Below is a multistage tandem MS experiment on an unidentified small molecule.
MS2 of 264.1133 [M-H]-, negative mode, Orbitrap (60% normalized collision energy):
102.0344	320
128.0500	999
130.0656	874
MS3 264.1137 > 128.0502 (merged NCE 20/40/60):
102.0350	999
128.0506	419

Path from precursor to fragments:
C16H14N3O- -(C7H8N2O)-> C9H6N-
{"formula": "C16H15N3O", "smiles": "Cc1ccncc1NC(=O)C(C)c1cccc(C#N)c1"}
